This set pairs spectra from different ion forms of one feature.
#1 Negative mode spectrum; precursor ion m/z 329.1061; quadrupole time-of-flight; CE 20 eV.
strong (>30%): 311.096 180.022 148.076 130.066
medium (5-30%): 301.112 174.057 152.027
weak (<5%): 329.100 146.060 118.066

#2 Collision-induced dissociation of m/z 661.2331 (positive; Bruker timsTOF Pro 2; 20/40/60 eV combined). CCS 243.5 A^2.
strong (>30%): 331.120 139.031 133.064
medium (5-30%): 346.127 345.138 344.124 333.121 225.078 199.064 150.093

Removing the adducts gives 330.1134 from 329.1061 as [M-H]-, 330.1129 from 661.2331 as [2M+H]+.
Molecular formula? C18H19ClN2O2. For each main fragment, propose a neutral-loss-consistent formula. from the [2M+H]+ precursor, 331.120 C18H20ClN2O2+; 199.064 C9H12ClN2O+; 150.093 C9H12NO+; 139.031 C8H8Cl+; 133.064 C9H9O+. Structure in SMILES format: Cc1cc(CNC(=O)NC2c3ccccc3CC2O)ccc1Cl.
